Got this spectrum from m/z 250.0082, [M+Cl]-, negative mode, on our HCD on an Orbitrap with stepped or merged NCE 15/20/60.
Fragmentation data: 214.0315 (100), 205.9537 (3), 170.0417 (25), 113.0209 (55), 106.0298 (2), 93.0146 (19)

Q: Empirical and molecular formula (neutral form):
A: C9H7F2NO3
Q: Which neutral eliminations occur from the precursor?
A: ClH (hydrogen chloride) to 214.0315
Q: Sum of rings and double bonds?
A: 6
Q: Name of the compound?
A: 2-[(3,4-difluorophenyl)formamido]acetic acid
Q: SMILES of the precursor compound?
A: O=C(O)CNC(=O)c1ccc(F)c(F)c1
